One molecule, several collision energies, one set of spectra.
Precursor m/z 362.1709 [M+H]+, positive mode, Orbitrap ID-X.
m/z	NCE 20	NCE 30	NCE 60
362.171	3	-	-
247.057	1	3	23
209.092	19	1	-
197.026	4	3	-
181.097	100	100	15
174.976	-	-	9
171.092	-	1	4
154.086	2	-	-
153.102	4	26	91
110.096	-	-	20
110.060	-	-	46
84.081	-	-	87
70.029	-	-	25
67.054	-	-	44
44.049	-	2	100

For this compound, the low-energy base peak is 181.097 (C9H13N2O2+) and the high-energy base peak is 44.049 (C2H6N+).
formula	C18H23N3O5
smiles	COc1ccc(NC(=O)C(C)N2C(=O)NC3(CCCC3)C2=O)cc1OC
